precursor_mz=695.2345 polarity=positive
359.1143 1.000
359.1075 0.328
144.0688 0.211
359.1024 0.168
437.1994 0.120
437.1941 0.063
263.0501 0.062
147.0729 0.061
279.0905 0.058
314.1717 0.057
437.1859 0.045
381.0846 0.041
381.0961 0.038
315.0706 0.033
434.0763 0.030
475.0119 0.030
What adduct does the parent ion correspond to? [2M+Na]+
Neutral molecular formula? C18H16N4O3
Enter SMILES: n1(C)c(=O)[nH]c(=O)c2nc3cc(-c4ccc(C(C)C)cc4)oc3nc21
Which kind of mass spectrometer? Bruker timsTOF Pro 2
Which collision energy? 60 eV
CCS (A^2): 268.4
